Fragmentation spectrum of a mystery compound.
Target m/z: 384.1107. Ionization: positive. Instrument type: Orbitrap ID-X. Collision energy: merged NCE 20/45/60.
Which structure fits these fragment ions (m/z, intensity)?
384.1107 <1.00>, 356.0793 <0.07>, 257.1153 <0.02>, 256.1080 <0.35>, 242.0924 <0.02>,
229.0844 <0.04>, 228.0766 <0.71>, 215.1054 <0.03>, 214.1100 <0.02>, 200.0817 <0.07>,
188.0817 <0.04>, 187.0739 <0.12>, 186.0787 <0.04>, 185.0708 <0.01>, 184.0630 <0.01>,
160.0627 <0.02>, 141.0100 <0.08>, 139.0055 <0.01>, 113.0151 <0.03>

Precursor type [M+H]+; M(neutral) = 384.1107 - 1.0073 = 383.1034 Da.
Taking C20H18ClN3O3 from the 67 candidates at 5 ppm (-0.6 ppm error, RDBE 13).
Fragment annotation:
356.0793 C18H15ClN3O3+, loss of ethylene (C2H4)
256.1080 C14H14N3O2+, loss of C6H5ClO
228.0766 C12H10N3O2+, loss of C8H9ClO
187.0739 C10H9N3O+, loss of C10H10ClO2
141.0100 C7H6ClO+, loss of C13H13N3O2
Assign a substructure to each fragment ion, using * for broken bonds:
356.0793 *Oc1ccc(-c2cccc(NC(=O)COc3ccc(Cl)cc3)c2)nn1
256.1080 *CC(=O)Nc1cccc(-c2ccc(OCC)nn2)c1
187.0739 *Nc1cccc(-c2ccc(O*)nn2)c1
141.0100 *COc1ccc(Cl)cc1
Correct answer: CCOc1ccc(-c2cccc(NC(=O)COc3ccc(Cl)cc3)c2)nn1 with formula C20H18ClN3O3
